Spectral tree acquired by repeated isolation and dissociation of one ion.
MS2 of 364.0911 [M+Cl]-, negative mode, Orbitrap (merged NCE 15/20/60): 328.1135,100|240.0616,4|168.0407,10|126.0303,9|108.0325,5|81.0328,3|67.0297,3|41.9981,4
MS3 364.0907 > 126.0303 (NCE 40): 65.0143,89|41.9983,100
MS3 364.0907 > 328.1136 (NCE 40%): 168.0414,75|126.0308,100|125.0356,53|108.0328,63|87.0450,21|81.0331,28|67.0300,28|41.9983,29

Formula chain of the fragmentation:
C13H19ClN3O7- -(C9H15ClO5)-> C4H4N3O2-
C13H19ClN3O7- -(ClH)-> C13H18N3O7-
Q: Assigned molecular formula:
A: C13H19N3O7
Q: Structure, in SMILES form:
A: CC(C)C(=O)OCC1OC(n2ccc(NO)nc2=O)C(O)C1O
